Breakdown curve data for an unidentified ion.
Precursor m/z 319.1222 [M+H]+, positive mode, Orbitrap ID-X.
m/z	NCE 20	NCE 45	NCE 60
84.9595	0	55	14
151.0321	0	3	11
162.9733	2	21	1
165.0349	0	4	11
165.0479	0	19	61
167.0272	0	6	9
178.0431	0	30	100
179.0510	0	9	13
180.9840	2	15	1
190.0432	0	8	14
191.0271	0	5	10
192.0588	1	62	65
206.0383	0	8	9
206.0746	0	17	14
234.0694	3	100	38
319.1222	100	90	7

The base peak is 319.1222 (C15H19N4O2S+) when the collision energy is low and 178.0431 (C8H8N3S+) when it is high.
1. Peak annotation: 234.0694 C11H12N3OS+, 206.0746 C10H12N3S+, 192.0588 C9H10N3S+, 190.0432 C9H8N3S+, 179.0510 C8H9N3S+, 178.0431 C8H8N3S+, 151.0321 C7H7N2S+
2. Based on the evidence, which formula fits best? C15H18N4O2S
3. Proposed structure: C1C(C(=O)NC2CC2)OCCN1c1ncnc2c(C)csc12
4. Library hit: N-cyclopropyl-4-{7-methylthieno[3,2-d]pyrimidin-4-yl}morpholine-2-carboxamide
